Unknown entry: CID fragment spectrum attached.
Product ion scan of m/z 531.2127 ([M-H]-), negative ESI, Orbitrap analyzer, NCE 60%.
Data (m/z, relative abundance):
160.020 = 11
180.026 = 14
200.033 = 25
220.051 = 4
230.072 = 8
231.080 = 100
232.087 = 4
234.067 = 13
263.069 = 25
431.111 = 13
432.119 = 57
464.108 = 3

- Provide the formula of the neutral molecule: C29H27F3N6O
- What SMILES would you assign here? Cc1ccc(C(=O)Nc2ccc(CN3CCN(C)CC3)c(C(F)(F)F)c2)cc1C#Cc1cnc2cccnn12
- What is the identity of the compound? Ponatinib
